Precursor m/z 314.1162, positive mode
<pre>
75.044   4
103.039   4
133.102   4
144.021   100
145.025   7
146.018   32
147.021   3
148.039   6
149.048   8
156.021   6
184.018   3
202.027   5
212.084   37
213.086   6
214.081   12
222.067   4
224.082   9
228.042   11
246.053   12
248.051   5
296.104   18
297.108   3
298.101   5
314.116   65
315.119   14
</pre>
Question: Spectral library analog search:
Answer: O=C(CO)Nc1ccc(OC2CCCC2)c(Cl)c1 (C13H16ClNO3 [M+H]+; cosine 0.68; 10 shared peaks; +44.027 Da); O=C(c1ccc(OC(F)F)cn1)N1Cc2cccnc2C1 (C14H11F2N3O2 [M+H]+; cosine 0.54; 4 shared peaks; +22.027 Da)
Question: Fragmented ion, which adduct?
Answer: [M+H]+
Question: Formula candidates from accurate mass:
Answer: C15H20ClNO4 (+2.7 ppm), C16H21ClFNS (+7.0 ppm), C16H18F3NS (-7.3 ppm), C18H16FNO3 (-8.0 ppm); 44 CHNOPSFCl formulas within 10 ppm
Question: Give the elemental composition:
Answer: C15H20ClNO4
Question: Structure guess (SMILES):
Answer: c1(Cl)cc(NC(=O)COCCO)ccc1OC1CCCC1
Question: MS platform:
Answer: Bruker timsTOF Pro 2
Question: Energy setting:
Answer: 20 eV
Question: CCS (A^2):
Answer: 180.4
